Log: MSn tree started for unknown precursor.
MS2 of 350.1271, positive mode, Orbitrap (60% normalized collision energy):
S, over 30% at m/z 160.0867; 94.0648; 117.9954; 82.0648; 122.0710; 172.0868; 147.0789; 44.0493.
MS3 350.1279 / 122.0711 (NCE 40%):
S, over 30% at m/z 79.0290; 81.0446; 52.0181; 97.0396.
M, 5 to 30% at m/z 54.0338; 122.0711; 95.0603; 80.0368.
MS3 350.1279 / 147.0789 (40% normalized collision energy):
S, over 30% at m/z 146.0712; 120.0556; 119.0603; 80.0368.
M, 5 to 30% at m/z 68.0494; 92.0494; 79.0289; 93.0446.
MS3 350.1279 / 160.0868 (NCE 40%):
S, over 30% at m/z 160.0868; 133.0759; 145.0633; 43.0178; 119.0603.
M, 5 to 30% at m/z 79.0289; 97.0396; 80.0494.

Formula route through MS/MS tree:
C15H20N5O3S+, minus C9H12N2O3S gives C6H8N3+
C15H20N5O3S+, minus C7H11N2O3S gives C8H9N3+
C15H20N5O3S+, minus C6H10N2O3S gives C9H10N3+
Q: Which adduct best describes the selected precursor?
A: [M+H]+
Q: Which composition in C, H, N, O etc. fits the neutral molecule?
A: C15H19N5O3S
Q: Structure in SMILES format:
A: n1ccncc1N1CC2CN(S(=O)(=O)c3c(C)noc3C)CC2C1
